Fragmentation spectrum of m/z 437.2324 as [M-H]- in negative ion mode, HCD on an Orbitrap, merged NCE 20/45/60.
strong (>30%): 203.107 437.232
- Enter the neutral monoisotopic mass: 438.2406
- Possible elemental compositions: C15H35ClN10OS (-1.8 ppm), C27H34O5 (-2.2 ppm), C24H35FO6 (-4.8 ppm); 52 CHNOPSFCl formulas within 5 ppm
- Predicted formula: C27H34O5
- What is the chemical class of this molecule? O-methylated isoflavonoids
- Identify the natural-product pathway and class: Shikimates and Phenylpropanoids; Isoflavonoids
- Structure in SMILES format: COc1cc2c(c(OC)c1CC=C(C)C)CC(c1ccc(O)c(CC=C(C)C)c1O)CO2
- Identify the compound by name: Licorisoflavan A
